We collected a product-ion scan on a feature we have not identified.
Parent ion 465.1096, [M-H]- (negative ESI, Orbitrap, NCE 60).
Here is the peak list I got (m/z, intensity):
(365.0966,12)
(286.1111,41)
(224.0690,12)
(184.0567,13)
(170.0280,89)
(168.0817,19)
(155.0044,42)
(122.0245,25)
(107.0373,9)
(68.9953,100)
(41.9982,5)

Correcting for [M-H]-, the parent compound comes out at 465.1096 + 1.0073 = 466.1169 Da.
Mass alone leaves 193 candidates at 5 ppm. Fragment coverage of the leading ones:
C14H25F3N4O6S2 +0.2 ppm, 88%
C17H22ClF3N6O2S +0.7 ppm, 100%
C22H21F3N2O4S -1.2 ppm, 100%
Equal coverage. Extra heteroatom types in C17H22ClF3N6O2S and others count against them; C22H21F3N2O4S stands (-1.2 ppm, RDBE 12).
Fragment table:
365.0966 C20H17N2O3S-, loss of C2H3F3O
224.0690 C12H9F3N-, loss of C10H11NO4S
170.0280 C7H8NO2S-, loss of C15H12F3NO2
168.0817 C12H10N-, loss of C10H10F3NO4S
155.0044 C6H5NO2S-, loss of C16H15F3NO2
68.9953 CF3-, loss of C21H20N2O4S
41.9982 CNO-, loss of C21H20F3NO3S; cyanate
Confirmed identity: Esaxerenone, C22H21F3N2O4S, Cc1c(C(=O)Nc2ccc(S(C)(=O)=O)cc2)cn(CCO)c1-c1ccccc1C(F)(F)F
